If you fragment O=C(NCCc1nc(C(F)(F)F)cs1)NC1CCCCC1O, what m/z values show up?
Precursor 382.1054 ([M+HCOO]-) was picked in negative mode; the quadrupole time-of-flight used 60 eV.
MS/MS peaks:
dominant: 112.0773	114.0931	124.9684	145.9887	157.0980	165.9945
intermediate: 105.9769	112.0026
Ion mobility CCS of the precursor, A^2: 185.4
